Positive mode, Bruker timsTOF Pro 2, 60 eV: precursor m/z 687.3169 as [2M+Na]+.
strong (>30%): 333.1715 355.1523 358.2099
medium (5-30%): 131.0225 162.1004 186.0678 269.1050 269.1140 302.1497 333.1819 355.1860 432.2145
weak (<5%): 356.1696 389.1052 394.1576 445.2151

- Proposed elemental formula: C20H20N4O
- Annotated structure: Cc1cccc2c1CCN(C(=O)c1cnn(-c3ccccn3)c1C)C2
- Compound: 5-methyl-2-[5-methyl-1-(pyridin-2-yl)-1H-pyrazole-4-carbonyl]-1,2,3,4-tetrahydroisoquinoline
